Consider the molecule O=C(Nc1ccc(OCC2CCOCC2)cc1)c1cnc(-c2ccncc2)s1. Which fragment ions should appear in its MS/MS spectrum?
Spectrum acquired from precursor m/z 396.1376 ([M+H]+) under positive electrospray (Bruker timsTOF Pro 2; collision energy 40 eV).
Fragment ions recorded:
strong (>30%): 162.025 [C8H6N2S+] 163.033 [C8H7N2S+] 189.012 [C9H5N2OS+] 298.066 [C15H12N3O2S+] 396.139 [C21H22N3O3S+]
medium (5-30%): 81.071 [C6H9+] 99.081 [C6H11O+] 105.046 161.017 [C8H5N2S+]
weak (<5%): 79.055 [C6H7+] 280.054 [C15H10N3OS+] 310.065 [C16H12N3O2S+] 324.080 [C17H14N3O2S+]
